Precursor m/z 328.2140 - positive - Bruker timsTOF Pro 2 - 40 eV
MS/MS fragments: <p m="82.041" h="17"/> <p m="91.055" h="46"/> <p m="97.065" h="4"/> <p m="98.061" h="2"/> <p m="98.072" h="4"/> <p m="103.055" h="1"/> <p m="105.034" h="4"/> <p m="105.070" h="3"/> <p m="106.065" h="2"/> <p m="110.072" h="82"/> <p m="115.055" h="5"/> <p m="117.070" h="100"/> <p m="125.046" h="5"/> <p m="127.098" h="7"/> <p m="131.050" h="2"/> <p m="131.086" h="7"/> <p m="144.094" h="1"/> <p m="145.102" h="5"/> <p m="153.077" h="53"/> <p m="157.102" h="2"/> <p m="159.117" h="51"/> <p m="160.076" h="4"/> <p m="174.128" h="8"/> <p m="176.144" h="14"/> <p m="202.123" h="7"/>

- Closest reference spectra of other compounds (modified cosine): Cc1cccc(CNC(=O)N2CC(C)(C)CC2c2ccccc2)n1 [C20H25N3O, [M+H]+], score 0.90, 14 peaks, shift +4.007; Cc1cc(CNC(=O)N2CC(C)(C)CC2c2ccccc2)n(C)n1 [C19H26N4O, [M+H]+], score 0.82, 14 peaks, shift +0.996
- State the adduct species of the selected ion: [M+H]+
- Which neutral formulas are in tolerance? C18H25N5O (+2.5 ppm), C16H30N3O2P (-2.6 ppm), C14H30FNO6 (+3.1 ppm), C10H29N7O3S (+4.5 ppm), C11H30N5O4P (+9.7 ppm); 17 CHNOPSFCl formulas within 10 ppm
- Predicted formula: C18H25N5O
- Ion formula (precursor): C18H26N5O+
- Product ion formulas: 153.077 C6H9N4O+; 117.070 C9H9+; 110.072 C5H8N3+
- Functional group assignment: urea; benzene ring; pyrrolidine
- Inferred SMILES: CCn1ncnc1CNC(=O)N1CC(C)(C)CC1c1ccccc1
